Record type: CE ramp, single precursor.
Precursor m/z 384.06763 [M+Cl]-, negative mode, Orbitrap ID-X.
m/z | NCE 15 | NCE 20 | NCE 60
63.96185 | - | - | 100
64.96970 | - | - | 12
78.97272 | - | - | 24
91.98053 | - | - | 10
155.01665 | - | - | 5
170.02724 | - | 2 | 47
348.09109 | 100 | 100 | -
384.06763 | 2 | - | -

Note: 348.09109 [C17H18NO5S-] is the top peak at low CE, replaced by 63.96185 [O2S-] once the energy is high.
{"formula": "C17H19NO5S", "smiles": "CC(O)(CNS(=O)(=O)Cc1ccccc1)c1ccc2c(c1)OCO2"}
